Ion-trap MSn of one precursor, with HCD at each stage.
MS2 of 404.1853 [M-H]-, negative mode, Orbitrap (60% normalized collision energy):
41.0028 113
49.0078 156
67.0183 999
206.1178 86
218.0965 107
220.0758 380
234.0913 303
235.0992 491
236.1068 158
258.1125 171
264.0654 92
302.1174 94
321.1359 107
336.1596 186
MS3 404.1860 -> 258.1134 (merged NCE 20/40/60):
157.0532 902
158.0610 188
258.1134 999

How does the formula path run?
C25H26NO4- -(C10H10O)-> C15H16NO3-
formula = C25H27NO4
name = butyl 4-(furan-2-yl)-2-methyl-5-oxo-7-phenyl-1,4,5,6,7,8-hexahydroquinoline-3-carboxylate
smiles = CCCCOC(=O)C1=C(C)NC2=C(C(=O)CC(c3ccccc3)C2)C1c1ccco1
